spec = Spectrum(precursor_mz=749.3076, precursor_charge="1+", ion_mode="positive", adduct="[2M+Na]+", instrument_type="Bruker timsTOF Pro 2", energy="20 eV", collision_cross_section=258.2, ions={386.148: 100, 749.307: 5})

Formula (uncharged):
C21H21N3O3
What's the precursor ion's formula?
C42H42N6NaO6+
Give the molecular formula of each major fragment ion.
386.148 C21H21N3NaO3+
How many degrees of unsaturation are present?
13
